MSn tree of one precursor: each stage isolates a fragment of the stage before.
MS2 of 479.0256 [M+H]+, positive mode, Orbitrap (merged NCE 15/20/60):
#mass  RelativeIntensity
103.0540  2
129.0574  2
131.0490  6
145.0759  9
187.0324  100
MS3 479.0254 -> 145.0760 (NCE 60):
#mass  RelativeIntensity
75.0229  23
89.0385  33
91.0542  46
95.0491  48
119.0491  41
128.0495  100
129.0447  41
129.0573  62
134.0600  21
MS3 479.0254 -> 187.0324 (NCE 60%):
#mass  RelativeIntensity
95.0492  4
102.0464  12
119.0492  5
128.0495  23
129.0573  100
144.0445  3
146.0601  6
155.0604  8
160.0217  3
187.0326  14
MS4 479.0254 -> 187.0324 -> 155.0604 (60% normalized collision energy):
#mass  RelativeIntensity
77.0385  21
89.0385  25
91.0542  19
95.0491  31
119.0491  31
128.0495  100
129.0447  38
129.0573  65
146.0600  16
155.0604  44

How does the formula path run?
C21H18Cl3N4OS+ -(C12H9Cl3N2OS)-> C9H9N2+
C21H18Cl3N4OS+ -(C11H11Cl3N2O)-> C10H7N2S+ -(S)-> C10H7N2+
formula: C21H17Cl3N4OS
class: Cinnamic acids and derivatives / Cinnamic acid amides
name: salubrinal
smiles: O=C(C=Cc1ccccc1)NC(NC(=S)Nc1cccc2cccnc12)C(Cl)(Cl)Cl
